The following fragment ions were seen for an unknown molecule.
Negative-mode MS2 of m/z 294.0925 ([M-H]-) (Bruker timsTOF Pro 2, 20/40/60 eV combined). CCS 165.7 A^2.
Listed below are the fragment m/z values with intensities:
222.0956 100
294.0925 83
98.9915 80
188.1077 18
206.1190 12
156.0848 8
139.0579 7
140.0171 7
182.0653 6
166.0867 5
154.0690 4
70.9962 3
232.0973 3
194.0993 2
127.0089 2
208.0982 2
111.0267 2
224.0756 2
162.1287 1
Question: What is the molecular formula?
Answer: C13H17N3O3S
Question: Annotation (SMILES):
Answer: Cc1nnsc1C(=O)N1C(C(=O)O)CC2CCCCC21
Question: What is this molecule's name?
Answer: 1-(4-methyl-1,2,3-thiadiazole-5-carbonyl)-octahydro-1H-indole-2-carboxylic acid
